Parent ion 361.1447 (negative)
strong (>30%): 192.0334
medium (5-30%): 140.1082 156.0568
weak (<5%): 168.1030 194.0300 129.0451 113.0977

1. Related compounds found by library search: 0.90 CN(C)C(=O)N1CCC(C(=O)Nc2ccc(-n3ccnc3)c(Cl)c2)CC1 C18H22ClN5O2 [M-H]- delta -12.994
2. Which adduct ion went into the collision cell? [M-H]-
3. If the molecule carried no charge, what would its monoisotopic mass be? 362.1510
4. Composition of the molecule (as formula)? C18H23ClN4O2
5. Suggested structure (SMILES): CC(C)(C)C(=O)NCCCC(=O)Nc1ccc(-n2ccnc2)c(Cl)c1
6. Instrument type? Bruker timsTOF Pro 2
7. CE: 40 eV
8. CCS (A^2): 192.0
